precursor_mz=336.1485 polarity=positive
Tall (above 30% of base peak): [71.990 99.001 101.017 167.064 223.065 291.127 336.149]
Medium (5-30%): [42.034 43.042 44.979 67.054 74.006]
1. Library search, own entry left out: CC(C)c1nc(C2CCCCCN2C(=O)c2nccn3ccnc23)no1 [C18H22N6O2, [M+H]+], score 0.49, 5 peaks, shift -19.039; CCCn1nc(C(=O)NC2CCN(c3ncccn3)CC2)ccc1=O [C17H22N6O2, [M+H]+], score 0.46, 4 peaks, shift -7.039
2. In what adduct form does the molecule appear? [M+H]+
3. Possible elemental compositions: C15H21N5O2S (-1.1 ppm), C16H27Cl2NO2 (-2.0 ppm), C10H24F2N3O5P (-2.8 ppm), C12H22FN5O3S (-4.5 ppm); 22 CHNOPSFCl formulas within 5 ppm
4. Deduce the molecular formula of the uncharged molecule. C15H21N5O2S
5. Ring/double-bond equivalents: 8
6. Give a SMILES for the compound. NC(=O)C1(O)CCN(c2nn3cc(C4CCCC4)nc3s2)CC1
7. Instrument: Orbitrap ID-X, MSn scans merged into one pseudo-MS2
8. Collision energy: NCE 20/40/60 merged
